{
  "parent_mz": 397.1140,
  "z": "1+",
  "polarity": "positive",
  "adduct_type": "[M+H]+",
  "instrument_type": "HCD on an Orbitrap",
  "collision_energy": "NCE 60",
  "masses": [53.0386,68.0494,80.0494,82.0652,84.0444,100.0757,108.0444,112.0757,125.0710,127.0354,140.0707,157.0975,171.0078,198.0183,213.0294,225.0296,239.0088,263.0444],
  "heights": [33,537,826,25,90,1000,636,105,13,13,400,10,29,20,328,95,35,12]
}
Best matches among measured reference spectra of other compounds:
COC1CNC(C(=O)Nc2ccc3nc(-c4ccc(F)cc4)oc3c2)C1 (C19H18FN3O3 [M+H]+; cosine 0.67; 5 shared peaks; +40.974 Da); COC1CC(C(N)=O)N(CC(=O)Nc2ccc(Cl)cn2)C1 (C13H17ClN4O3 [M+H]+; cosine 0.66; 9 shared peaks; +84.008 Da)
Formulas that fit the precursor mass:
C17H18F2N4O3S (-0.1 ppm), C16H26Cl2F4S (-0.3 ppm), C18H11F3N8 (+2.1 ppm), C14H25ClN4O3S2 (+2.7 ppm); 94 CHNOPSFCl formulas within 5 ppm
Molecular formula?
C17H18F2N4O3S
Key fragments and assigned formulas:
239.0088 C10H5F2N2OS+, 140.0707 C7H10NO2+, 112.0757 C6H10NO+, 108.0444 C6H6NO+, 100.0757 C5H10NO+, 84.0444 C4H6NO+, 80.0494 C5H6N+, 68.0494 C4H6N+
Putative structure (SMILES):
COC1CC(C(N)=O)N(CC(=O)Nc2nc(-c3ccc(F)c(F)c3)cs2)C1
